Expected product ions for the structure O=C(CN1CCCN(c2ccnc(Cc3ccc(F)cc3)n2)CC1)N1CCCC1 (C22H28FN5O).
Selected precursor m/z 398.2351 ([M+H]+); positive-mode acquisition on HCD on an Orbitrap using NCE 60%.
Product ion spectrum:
minor (up to 5%)	42.0337 [C2H4N+] 68.0492 [C4H6N+] 69.0444 [C3H5N2+] 95.0600 [C5H7N2+] 121.0758 [C7H9N2+] 167.1183 [C9H15N2O+] 204.0928 [C11H11FN3+] 242.1082 [C14H13FN3+] 254.1086 [C15H13FN3+]
intermediate (5 to 30%)	70.0648 [C4H8N+] 72.0804 [C4H10N+] 96.0804 [C6H10N+] 109.0446 [C7H6F+] 189.0821 [C11H10FN2+] 203.0977
dominant (over 30%)	84.0804 [C5H10N+] 216.0930 [C12H11FN3+] 230.1088 [C13H13FN3+] 244.1244 [C14H15FN3+] 256.1244 [C15H15FN3+]
